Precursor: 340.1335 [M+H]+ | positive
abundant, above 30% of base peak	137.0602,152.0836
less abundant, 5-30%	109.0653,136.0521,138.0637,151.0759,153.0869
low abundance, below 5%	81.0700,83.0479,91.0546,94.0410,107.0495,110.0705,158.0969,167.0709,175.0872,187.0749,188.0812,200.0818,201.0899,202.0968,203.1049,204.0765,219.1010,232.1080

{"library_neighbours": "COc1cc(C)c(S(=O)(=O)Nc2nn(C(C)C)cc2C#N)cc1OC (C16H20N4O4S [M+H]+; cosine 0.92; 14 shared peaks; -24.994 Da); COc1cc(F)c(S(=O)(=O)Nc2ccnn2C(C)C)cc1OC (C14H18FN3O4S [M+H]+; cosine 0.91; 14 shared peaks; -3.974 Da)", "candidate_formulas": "C15H21N3O4S (+2.8 ppm), C10H19ClF5N5 (+3.9 ppm), C12H22F5NO2S (-8.6 ppm), C15H18FN3O5 (+9.4 ppm); 61 CHNOPSFCl formulas within 10 ppm", "formula": "C15H21N3O4S", "groups": "methoxy, sulfonamide, benzene ring, pyrazole", "smiles": "COc1cc(S(=O)(=O)Nc2ccnn2C(C)C)c(C)cc1OC", "instrument": "Bruker timsTOF Pro 2", "collision_energy": "40 eV", "ccs": "179.8"}
